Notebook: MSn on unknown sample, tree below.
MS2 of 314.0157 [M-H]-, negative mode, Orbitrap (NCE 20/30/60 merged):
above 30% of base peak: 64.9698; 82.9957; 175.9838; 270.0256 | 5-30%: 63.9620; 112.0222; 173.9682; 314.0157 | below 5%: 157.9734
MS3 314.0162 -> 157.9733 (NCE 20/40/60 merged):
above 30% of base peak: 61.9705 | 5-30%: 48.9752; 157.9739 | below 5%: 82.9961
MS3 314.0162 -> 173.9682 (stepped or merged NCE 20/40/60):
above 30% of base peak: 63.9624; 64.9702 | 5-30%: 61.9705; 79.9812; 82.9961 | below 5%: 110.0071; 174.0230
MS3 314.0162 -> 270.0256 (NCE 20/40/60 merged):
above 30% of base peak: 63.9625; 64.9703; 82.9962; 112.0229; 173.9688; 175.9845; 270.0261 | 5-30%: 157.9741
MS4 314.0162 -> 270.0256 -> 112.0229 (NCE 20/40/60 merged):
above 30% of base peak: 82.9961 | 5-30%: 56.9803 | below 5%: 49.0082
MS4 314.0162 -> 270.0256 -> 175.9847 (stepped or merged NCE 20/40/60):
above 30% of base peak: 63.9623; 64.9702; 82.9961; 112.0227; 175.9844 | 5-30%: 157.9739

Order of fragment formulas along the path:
C12H12NO5S2- -(C7H8O4)-> C5H4NOS2-
C12H12NO5S2- -(C7H8O3)-> C5H4NO2S2-
C12H12NO5S2- -(CO2)-> C11H12NO3S2- -(C6H6O3S)-> C5H6NS-
C12H12NO5S2- -(CO2)-> C11H12NO3S2- -(C6H6O)-> C5H6NO2S2-
Formula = C12H13NO5S2
Smiles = Cc1oc(C)c(S(=O)(=O)NCc2ccsc2)c1C(=O)O
